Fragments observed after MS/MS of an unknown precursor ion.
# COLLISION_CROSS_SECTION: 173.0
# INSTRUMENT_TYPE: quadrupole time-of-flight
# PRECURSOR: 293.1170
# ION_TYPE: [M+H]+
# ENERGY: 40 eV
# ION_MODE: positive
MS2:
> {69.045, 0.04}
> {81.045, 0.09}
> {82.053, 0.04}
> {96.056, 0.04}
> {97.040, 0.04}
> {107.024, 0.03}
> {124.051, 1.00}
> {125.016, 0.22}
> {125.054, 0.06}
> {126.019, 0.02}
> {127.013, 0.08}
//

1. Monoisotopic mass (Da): 292.1091
2. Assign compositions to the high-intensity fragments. 125.016 C7H6Cl+, 124.051 C5H6N3O+, 97.040 C4H5N2O+, 96.056 C4H6N3+, 82.053 C4H6N2+, 81.045 C4H5N2+, 69.045 C3H5N2+
3. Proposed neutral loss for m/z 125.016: C7H12N4O
4. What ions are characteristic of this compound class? 125.016 = chlorobenzyl
5. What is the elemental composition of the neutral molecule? C14H17ClN4O
6. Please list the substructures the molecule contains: urea; benzene ring; pyrazole; aryl chloride
7. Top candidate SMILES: CCN(Cc1cccc(Cl)c1)C(=O)Nc1cnn(C)c1
